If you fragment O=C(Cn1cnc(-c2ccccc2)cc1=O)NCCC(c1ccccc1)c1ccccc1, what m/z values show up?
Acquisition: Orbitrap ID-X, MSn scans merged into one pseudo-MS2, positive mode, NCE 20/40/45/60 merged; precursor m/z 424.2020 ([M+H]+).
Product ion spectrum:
(173.0709 100)(C10H9N2O+)  (55.0178 71)(C3H3O+)  (128.0494 70)  (146.0599 38)  (213.0658 37)(C12H9N2O2+)  (103.0541 33)(C8H7+)  (424.2019 32)(C27H26N3O2+)  (51.0229 26)  (77.0385 25)(C6H5+)  (185.0708 22)(C11H9N2O+)  (91.0541 20)(C7H7+)  (203.0814 17)  (56.0131 14)(C2H2NO+)  (75.0229 14)(C6H3+)  (95.0491 14)  (104.0493 14)
